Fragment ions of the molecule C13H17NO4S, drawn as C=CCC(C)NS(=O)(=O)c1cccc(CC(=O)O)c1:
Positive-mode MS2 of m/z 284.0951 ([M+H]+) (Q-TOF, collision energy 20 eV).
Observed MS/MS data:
Peak: 199.006 / 100 "C8H7O4S+"
Peak: 135.045 / 31 "C8H7O2+"
Peak: 242.050 / 12 "C10H12NO4S+"
Peak: 69.069 / 8 "C5H9+"
Peak: 200.016 / 7 "C11H6NOS+"
Peak: 107.050 / 4 "C7H7O+"
Peak: 170.028 / 2 "C7H8NO2S+"
